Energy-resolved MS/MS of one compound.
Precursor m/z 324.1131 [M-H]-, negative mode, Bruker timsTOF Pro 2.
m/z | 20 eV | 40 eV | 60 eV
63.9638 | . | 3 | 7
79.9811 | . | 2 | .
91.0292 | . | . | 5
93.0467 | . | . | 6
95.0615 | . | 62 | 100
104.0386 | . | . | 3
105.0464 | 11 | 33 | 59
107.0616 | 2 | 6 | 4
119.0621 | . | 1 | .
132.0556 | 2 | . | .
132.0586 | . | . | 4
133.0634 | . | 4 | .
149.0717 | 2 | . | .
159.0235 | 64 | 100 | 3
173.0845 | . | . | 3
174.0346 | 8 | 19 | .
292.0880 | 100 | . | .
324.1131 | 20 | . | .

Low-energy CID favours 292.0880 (C12H14N5O2S-), whereas high-energy CID favours 95.0615 (C5H7N2-).
{"fragments": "292.0880 C12H14N5O2S-, 159.0235 C5H7N2O2S-, 105.0464 C6H5N2-, 95.0615 C5H7N2-", "formula": "C13H19N5O3S", "smiles": "O=S(=O)(c1cn(C)c(C)n1)N1CC(OC)CC1c1ncc[nH]1", "name": "4-{[(4R)-2-(1H-imidazol-2-yl)-4-methoxypyrrolidin-1-yl]sulfonyl}-1,2-dimethyl-1H-imidazole"}
